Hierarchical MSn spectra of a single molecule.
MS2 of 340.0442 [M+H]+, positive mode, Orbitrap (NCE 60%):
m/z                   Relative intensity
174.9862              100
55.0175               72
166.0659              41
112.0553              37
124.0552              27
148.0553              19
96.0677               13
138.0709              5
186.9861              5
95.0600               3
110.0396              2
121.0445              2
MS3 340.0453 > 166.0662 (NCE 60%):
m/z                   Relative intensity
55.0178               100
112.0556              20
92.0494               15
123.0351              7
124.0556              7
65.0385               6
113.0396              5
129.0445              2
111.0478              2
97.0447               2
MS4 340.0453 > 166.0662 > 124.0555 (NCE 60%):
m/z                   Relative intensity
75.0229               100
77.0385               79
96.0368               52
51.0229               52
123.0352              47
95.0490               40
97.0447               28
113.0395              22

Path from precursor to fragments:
C14H16BrFN3O+ -(C5H7BrN2)-> C9H9FNO+ -(C2H2O)-> C7H7FN+
Deduce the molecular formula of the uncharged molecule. C14H15BrFN3O. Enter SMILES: Cc1nn(CCC(=O)Nc2ccc(F)cc2)c(C)c1Br.
